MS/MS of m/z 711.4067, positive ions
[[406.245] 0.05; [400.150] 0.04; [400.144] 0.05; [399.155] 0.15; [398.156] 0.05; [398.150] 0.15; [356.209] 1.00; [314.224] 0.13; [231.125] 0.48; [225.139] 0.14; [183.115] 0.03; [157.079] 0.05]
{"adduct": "[2M+H]+", "formula": "C19H25N5O2", "fragments": "356.209 C19H26N5O2+; 231.125 C12H15N4O+", "groups": "amide; urea; benzene ring; pyrazole", "smiles": "O=C(CNC(=O)NC1CCCCC1)NCc1ccc(-c2ccn[nH]2)cc1", "instrument": "Bruker timsTOF Pro 2", "collision_energy": "20 eV", "ccs": "262.4"}
